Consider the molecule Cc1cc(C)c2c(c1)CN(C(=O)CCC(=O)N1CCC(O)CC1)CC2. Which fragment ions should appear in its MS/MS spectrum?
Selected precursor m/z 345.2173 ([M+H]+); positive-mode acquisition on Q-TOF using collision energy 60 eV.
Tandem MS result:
strong (>30%): 84.081 [C5H10N+] 105.071 [C8H9+] 130.078 [C10H10+] 145.102 [C11H13+] 156.102 [C8H14NO2+] 184.099 [C9H14NO3+]
medium (5-30%): 128.068 129.070 [C10H9+] 133.102 [C10H13+] 162.129 [C11H16N+] 170.097 [C12H12N+] 188.108 [C12H14NO+]
